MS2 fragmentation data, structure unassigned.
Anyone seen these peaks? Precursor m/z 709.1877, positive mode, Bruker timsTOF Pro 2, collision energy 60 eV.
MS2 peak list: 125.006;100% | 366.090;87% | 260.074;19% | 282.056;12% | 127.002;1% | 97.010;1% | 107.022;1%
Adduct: [2M+Na]+
Formula: C17H17N3O3S
Smiles: O=C(NC(c1noc(C)n1)c1ccccc1OC)c1sccc1C
